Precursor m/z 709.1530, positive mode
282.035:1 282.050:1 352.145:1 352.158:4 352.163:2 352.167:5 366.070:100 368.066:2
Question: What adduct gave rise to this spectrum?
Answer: [2M+Na]+
Question: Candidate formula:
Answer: C14H15F2N3O3S
Question: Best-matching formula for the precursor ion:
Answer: C28H30F4N6NaO6S2+
Question: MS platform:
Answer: Bruker timsTOF Pro 2
Question: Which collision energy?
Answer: 40 eV
Question: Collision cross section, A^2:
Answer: 249.9
